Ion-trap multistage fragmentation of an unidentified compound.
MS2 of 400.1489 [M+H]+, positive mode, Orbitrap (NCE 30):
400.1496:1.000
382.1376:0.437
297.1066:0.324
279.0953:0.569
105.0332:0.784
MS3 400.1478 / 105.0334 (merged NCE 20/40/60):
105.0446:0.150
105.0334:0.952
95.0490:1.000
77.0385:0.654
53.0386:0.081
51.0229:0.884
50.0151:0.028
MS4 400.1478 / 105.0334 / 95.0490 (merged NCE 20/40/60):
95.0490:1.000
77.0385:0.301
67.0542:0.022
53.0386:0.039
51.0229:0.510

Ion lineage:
C24H22N3OS+, minus C17H17N3S gives C7H5O+
Assigned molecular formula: C24H21N3OS
Output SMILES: CCc1nc(-c2cccc(C)c2)c(-c2ccnc(NC(=O)c3ccccc3)c2)s1
